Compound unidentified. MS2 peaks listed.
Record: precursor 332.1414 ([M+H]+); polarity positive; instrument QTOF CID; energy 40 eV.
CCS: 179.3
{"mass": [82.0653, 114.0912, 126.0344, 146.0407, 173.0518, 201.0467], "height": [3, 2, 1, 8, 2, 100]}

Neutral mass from [M+H]+: 332.1414 - 1.0073 = 331.1341 Da.
Within 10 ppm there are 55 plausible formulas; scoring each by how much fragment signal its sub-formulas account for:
C9H25N5O4S2 -2.0 ppm, 96%
C8H20F2N7O3P +2.4 ppm, 100%
C17H18FN3O3 +2.7 ppm, 100%
C10H26N3O5PS +3.2 ppm, 99%
Rather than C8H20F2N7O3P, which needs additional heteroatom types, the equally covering C17H18FN3O3 is selected (+2.7 ppm, RDBE 10).
What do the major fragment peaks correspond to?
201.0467 C11H6FN2O+, loss of C6H13NO2
146.0407 C9H5FN+, loss of C8H14N2O3
82.0653 C5H8N+, loss of C12H11FN2O3
Observed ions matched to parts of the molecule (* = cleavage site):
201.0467 *C(=O)c1ccc(-c2cncnc2)cc1F
The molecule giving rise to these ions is COC1CC(CO)N(C(=O)c2ccc(-c3cncnc3)cc2F)C1 (C17H18FN3O3).
